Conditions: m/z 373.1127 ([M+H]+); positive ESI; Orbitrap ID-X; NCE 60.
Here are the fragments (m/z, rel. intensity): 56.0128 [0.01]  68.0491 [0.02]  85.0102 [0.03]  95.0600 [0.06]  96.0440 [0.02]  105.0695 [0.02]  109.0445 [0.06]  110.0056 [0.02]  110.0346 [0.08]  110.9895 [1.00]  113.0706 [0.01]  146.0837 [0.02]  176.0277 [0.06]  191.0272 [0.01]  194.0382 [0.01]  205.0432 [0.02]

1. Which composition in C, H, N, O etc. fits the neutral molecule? C18H17FN4O2S
2. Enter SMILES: O=C(NCc1cccc(F)c1)N1CCC(c2noc(-c3cccs3)n2)C1
